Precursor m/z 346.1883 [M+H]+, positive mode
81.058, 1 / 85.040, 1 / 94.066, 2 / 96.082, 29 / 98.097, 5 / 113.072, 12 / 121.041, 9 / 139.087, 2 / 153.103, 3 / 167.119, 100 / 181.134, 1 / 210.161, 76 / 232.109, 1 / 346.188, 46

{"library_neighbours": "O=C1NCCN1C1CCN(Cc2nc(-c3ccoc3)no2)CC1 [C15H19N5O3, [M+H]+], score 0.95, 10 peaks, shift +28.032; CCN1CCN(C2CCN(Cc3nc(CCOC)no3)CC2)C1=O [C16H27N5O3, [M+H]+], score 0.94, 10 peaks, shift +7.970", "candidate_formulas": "C12H26F3N5OS (0.0 ppm), C9H25ClFN9O2 (+1.9 ppm), C16H31Cl2F2N (+2.5 ppm), C17H23N5O3 (+2.7 ppm), C14H24F5N3O (-8.5 ppm); 37 CHNOPSFCl formulas within 10 ppm", "formula": "C17H23N5O3", "groups": "tertiary amine; urea; piperidine; furan", "smiles": "CCN1CCN(C2CCN(Cc3nc(-c4ccoc4)no3)CC2)C1=O", "instrument": "Bruker timsTOF Pro 2", "collision_energy": "stepped 20/40/60 eV", "ccs": "184.1"}
